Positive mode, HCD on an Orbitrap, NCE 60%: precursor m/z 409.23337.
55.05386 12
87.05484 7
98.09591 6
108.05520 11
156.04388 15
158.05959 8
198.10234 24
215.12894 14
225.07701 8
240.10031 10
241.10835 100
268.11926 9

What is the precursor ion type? [M+H]+
Formula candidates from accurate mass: C17H28F4N6O (+0.1 ppm), C19H34F2N2O3S (+0.7 ppm), C18H33FN2O7 (-2.7 ppm), C20H27F3N6 (+2.9 ppm), C22H28N6O2 (-3.1 ppm); 36 CHNOPSFCl formulas within 5 ppm
Best-fit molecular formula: C22H28N6O2
Composition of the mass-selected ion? C22H29N6O2+
Which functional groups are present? amide, aniline nitrogen, benzene ring, pyrimidine
Structure, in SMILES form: Cc1cc2nn(CC(=O)N(C)C3CCCCC3)c(=O)n2c(Nc2ccccc2C)n1
